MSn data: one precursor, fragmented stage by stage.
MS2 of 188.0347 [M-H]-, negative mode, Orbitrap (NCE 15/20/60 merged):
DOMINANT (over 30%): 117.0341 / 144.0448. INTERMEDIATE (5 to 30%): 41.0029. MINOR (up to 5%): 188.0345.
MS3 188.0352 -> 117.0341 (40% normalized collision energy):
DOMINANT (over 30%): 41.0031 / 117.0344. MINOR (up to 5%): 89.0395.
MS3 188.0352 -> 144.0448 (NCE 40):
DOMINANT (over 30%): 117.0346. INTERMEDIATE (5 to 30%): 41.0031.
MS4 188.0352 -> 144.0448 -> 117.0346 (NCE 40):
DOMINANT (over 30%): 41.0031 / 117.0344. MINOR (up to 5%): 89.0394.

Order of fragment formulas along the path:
C10H6NO3- -(CO2)-> C9H6NO- -(CHN)-> C8H5O-
Question: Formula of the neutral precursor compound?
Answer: C10H7NO3
Question: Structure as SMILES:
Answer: O=C(O)c1ocnc1-c1ccccc1
Question: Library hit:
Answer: 4-Phenyloxazole-5-carboxylic acid
